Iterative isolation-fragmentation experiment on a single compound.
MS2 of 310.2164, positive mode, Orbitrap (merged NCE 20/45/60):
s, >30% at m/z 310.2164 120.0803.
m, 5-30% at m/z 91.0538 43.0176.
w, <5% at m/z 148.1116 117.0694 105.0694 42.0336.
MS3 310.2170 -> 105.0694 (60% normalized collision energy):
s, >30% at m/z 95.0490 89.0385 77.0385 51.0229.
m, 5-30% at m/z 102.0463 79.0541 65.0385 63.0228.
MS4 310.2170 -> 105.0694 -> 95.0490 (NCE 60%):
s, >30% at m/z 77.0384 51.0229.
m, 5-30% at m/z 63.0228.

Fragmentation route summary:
C21H28NO+ -(C13H19NO)-> C8H9+
Q: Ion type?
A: [M+H]+
Q: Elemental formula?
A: C21H27NO
Q: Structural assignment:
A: CC1C(c2ccccc2)N(C)C(c2ccccc2)C(C)C1(C)O
